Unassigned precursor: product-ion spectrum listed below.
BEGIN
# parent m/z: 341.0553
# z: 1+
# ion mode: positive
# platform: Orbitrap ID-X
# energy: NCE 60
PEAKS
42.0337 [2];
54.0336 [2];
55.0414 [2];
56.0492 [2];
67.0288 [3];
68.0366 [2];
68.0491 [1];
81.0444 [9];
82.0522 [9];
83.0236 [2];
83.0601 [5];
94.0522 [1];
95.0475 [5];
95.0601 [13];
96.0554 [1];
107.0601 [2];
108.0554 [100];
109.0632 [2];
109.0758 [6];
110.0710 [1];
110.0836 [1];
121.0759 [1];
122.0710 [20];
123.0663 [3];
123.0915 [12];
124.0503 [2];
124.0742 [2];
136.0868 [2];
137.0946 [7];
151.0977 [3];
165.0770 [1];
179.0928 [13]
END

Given [M+H]+, one obtains M = 341.0553 - 1.0073 = 340.0480 Da.
formula_candidates=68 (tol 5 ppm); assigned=C14H14Cl2N4O2; error=-4.0 ppm; rdbe=9
Fragment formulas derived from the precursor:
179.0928 C8H11N4O+, loss of C6H4Cl2O
123.0663 C5H7N4+, loss of C9H8Cl2O2
108.0554 C5H6N3+, loss of C9H9Cl2NO2
95.0475 C4H5N3+, loss of C10H10Cl2NO2
83.0601 C4H7N2+, loss of C10H8Cl2N2O2
82.0522 C4H6N2+, loss of C10H9Cl2N2O2
81.0444 C4H5N2+, loss of C10H10Cl2N2O2
Parts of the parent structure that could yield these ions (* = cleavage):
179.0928 *C(C)C(=O)NN=Cc1ccnn1C
123.0663 *NN=Cc1ccnn1C
108.0554 *N=Cc1ccnn1C
95.0475 *N=Cc1ccnn1*
Formula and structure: C14H14Cl2N4O2; CC(Oc1cc(Cl)ccc1Cl)C(=O)NN=Cc1ccnn1C
